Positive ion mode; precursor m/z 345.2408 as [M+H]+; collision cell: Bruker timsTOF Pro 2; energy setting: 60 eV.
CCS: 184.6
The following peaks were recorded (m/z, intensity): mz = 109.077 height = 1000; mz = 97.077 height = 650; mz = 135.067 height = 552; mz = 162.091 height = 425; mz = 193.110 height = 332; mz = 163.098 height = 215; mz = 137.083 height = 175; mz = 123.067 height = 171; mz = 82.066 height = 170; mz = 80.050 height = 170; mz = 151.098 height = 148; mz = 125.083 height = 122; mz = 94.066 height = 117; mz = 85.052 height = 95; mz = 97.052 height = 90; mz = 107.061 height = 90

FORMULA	C18H28N6O
SMILES	CCn1c(Cn2nc(C)cc2C)nnc1N1CC2(CCC2)OCC1C
